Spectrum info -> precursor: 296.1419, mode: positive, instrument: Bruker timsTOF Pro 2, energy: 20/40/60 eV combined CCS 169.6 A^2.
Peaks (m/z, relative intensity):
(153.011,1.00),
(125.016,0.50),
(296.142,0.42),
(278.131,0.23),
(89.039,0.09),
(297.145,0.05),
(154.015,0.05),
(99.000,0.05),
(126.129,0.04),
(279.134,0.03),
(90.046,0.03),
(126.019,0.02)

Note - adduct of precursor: [M+H]+. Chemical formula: C16H22ClNO2. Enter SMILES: Cc1cc(C(=O)N2CCC(O)CC(C)(C)C2)ccc1Cl.
